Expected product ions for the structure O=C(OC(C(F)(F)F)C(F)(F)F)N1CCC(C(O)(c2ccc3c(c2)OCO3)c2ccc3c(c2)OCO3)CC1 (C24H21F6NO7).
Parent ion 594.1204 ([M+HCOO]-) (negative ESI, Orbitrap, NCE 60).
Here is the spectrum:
dominant (>30%): 44.998 [CHO2-] / 68.995 [CF3-]. intermediate (5-30%): 166.992.
